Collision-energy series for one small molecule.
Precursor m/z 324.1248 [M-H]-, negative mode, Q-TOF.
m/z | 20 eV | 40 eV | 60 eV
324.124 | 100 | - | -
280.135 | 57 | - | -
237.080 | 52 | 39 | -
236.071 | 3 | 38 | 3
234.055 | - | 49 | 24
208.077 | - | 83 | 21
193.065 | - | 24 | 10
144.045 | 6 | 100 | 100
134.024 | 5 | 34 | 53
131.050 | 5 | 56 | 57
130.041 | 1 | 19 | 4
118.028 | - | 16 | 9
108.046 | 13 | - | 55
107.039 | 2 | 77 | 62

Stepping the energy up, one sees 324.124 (C19H18NO4-) lose its lead to 144.045 (C9H6NO-).
{"fragments": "280.135 C18H18NO2-, 237.080 C15H11NO2-, 236.071 C15H10NO2-, 234.055 C15H8NO2-, 208.077 C14H10NO-, 144.045 C9H6NO-, 134.024 C7H4NO2-, 131.050 C9H7O-", "formula": "C19H19NO4", "smiles": "CC(C)Oc1ccc(C(=O)O)cc1NC(=O)C1Cc2ccccc21", "name": "3-{bicyclo[4.2.0]octa-1,3,5-triene-7-amido}-4-(propan-2-yloxy)benzoic acid"}
